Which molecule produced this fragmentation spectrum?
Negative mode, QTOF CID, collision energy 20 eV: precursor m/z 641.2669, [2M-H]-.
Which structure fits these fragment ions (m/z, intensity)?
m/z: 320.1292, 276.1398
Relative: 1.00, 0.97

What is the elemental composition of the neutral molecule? C20H19NO3. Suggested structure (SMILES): O=C(O)C1CN(C(=O)C2Cc3ccccc3C2)Cc2ccccc21.
